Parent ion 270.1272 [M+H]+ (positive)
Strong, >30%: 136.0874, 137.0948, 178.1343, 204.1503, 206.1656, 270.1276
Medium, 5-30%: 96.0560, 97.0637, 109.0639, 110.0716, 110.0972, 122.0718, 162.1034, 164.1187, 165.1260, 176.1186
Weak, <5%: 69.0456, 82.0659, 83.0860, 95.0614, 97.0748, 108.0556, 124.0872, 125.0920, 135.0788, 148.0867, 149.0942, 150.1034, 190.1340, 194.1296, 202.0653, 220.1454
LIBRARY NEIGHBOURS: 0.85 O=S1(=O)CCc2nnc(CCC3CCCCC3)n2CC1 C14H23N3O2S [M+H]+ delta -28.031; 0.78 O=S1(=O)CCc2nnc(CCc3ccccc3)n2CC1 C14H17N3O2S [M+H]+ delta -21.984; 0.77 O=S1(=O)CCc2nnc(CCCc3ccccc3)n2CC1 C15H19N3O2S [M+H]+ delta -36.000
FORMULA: C12H19N3O2S
PRECURSOR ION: C12H20N3O2S+
FRAGMENTS: 206.1656 C12H20N3+, 204.1503 C12H18N3+, 178.1343 C10H16N3+, 176.1186 C10H14N3+, 136.0874 C7H10N3+
SMILES: O=S1(=O)CCc2nnc(CC3CCCC3)n2CC1
INSTRUMENT: Bruker timsTOF Pro 2
COLLISION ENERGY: 40 eV
CCS: 164.6
